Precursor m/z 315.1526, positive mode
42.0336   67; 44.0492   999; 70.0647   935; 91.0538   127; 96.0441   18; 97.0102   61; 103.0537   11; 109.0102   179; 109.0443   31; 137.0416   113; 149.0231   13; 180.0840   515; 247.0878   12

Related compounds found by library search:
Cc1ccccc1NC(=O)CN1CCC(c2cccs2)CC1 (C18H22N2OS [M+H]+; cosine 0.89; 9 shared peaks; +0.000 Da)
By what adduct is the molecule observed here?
[M+H]+
Which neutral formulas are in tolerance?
C18H22N2OS (+0.1 ppm), C10H26N4O3S2 (+2.2 ppm), C14H25ClF2O3 (-2.2 ppm), C15H20F2N2O3 (+3.6 ppm), C9H22N4O8 (+5.0 ppm); 16 CHNOPSFCl formulas within 5 ppm
Which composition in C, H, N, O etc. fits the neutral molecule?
C18H22N2OS
For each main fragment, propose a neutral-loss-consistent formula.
180.0840 C10H14NS+; 70.0647 C4H8N+; 44.0492 C2H6N+
Indicative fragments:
91.0538 = benzyl/tropylium
Tentative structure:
O=C(CN1CCC(c2cccs2)CC1)NCc1ccccc1
Which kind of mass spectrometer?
Orbitrap ID-X
Which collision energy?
60% (normalized)
